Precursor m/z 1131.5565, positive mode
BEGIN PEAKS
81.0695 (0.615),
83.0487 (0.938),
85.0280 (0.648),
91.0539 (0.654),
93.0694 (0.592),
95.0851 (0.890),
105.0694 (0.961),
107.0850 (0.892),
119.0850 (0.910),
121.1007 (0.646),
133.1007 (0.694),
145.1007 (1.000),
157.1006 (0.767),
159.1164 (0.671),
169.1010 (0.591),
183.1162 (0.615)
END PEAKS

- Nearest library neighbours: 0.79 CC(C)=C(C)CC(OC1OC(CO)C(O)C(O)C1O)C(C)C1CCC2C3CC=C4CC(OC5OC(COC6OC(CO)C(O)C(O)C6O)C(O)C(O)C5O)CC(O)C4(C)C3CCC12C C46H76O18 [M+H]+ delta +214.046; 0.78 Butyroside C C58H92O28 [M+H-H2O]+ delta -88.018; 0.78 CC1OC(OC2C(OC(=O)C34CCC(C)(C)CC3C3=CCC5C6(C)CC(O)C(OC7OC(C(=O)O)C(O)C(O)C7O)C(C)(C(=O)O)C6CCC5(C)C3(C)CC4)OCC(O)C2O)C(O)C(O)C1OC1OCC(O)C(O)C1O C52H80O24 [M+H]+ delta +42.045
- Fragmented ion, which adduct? [M+H]+
- Monoisotopic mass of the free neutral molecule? 1130.5509
- Predicted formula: C55H86O24
- Sum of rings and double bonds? 13
- What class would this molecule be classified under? Prenol lipids / Terpene glycosides
- Biosynthetic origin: Terpenoids; Triterpenoids; Oleanane triterpenoids
- Assigned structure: CC=C(C)C(=O)OC1C(OC(C)=O)C2(CO)C(O)CC3(C)C(=CCC4C5(C)CCC(OC6OC(C(=O)O)C(OC7OC(CO)C(O)C(O)C7O)C(O)C6OC6OC(CO)C(O)C(O)C6O)C(C)(CO)C5CCC43C)C2CC1(C)C
- Structure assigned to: beta-Escin
- Typical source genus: Aesculus
- Instrument: Orbitrap ID-X
- Collision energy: NCE 60%
